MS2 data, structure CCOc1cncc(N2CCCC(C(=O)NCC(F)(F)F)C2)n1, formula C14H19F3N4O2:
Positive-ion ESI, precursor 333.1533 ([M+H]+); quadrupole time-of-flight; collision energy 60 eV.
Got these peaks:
strong (>30%): 84.081 [C5H10N+] 95.060 [C5H7N2+] 122.071 [C6H8N3+] 124.051 [C5H6N3O+] 138.066 [C6H8N3O+] 150.066 [C7H8N3O+] 150.103 [C8H12N3+] 178.098
